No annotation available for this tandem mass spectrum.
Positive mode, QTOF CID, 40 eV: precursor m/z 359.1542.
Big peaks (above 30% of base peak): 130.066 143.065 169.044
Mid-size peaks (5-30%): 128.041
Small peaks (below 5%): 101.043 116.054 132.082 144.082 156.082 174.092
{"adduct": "[M+H]+", "fragments": "169.044 C7H9N2OS+, 143.065 C6H11N2S+, 132.082 C9H10N+, 130.066 C9H8N+, 128.041 C5H8N2S+", "formula": "C18H22N4O2S", "groups": "alcohol; urea; benzene ring; indole; thiazole", "smiles": "CCc1nc(NC(=O)NC(CO)Cc2c[nH]c3ccccc23)sc1C", "name": "3-(4-ethyl-5-methyl-1,3-thiazol-2-yl)-1-[1-hydroxy-3-(1H-indol-3-yl)propan-2-yl]urea"}
